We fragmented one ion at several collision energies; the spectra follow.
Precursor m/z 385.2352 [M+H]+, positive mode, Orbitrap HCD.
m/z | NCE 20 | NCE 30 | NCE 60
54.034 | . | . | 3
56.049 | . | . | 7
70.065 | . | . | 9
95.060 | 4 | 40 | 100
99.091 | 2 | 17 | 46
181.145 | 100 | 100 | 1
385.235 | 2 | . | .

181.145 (C9H17N4+) is most intense at low collision energy but is overtaken by 95.060 (C5H7N2+) at high collision energy.
Fragments: 181.145 C9H17N4+; 99.091 C5H11N2+; 95.060 C5H7N2+
Formula: C20H28N6O2
Smiles: CC(C)C(=O)Nc1ccc(NC(=O)N2CCN(Cc3nccn3C)CC2)cc1
